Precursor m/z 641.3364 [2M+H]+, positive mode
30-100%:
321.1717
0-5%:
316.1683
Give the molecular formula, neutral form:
C19H20N4O
Interpreted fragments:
321.1717 C19H21N4O+
Instrument:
Bruker timsTOF Pro 2
Collision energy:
20 eV
Collision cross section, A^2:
249.8
